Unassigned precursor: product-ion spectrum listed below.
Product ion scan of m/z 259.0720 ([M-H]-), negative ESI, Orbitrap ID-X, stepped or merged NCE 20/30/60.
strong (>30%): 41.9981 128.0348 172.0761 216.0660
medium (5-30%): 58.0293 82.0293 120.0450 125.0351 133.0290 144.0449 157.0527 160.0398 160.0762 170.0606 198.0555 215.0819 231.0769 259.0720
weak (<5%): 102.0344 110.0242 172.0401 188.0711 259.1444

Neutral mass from [M-H]-: 259.0720 + 1.0073 = 260.0793 Da.
Searched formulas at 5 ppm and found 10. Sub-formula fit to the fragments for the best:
C11H14F2N2OS -0.8 ppm, 80%
C13H12N2O4 -1.7 ppm, 100%
C7H13N6O3P +2.3 ppm, 56%
C8H12F4N2O3 +3.4 ppm, 34%
m/z 125.0351: C5H5N2O2- (C13H12N2O4); unassigned (C11H14F2N2OS).
Since C13H12N2O4 explains more fragment intensity than any rival, it was chosen (-1.7 ppm, RDBE 9).
Proposed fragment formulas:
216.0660 C12H10NO3-, loss of isocyanic acid (CHNO)
215.0819 C12H11N2O2-, loss of CO2
198.0555 C12H8NO2-, loss of CH3NO2
172.0761 C11H10NO-, loss of C2HNO3
144.0449 C9H6NO-, loss of C4H5NO3
133.0290 C8H5O2-, loss of C5H6N2O2
128.0348 C5H6NO3-, loss of C8H5NO
125.0351 C5H5N2O2-, loss of C8H6O2
41.9981 CNO-, loss of C12H11NO3; cyanate
Rough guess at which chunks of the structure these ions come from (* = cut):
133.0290 *C(=O)c1ccccc1C(*)O
125.0351 *N(*)C1CCC(=O)NC1=O
The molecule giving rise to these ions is c1cccc2c1C(O)N(C1CCC(=O)NC1=O)C2=O (C13H12N2O4).
